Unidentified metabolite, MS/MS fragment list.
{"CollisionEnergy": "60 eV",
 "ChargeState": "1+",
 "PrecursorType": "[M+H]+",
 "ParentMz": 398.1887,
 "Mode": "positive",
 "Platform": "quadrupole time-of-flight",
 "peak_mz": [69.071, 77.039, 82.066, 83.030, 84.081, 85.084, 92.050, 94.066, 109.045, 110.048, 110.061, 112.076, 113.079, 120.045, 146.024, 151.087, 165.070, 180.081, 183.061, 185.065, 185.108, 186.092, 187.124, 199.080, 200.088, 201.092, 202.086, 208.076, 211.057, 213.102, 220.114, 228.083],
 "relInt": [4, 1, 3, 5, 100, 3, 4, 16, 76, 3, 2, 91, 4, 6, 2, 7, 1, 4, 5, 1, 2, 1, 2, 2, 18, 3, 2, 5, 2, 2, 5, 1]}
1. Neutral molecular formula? C22H24FN3O3
2. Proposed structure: CNC(=O)c1cccc(NC(=O)C2CCCN(C(=O)Cc3ccc(F)cc3)C2)c1
